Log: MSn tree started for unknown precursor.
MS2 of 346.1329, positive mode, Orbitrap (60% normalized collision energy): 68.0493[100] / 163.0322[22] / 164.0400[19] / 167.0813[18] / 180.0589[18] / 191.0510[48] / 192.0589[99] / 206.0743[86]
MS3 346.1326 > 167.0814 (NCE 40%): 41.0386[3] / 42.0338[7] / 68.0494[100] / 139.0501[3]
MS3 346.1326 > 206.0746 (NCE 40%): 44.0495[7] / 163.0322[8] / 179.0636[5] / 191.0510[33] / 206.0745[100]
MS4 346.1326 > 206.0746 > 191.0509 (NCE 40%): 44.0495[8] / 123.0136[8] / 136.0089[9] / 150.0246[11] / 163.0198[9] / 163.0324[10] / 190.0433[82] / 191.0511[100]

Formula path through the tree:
C16H20N5O2S+ -(C8H9N3S)-> C8H11N2O2+
C16H20N5O2S+ -(C6H8N2O2)-> C10H12N3S+ -(CH3)-> C9H9N3S+
Q: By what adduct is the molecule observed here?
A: [M+H]+
Q: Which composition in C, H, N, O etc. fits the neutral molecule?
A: C16H19N5O2S
Q: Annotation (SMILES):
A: CCc1cc2c(N3CCN4C(=O)N(CC)C(=O)C4C3)ncnc2s1
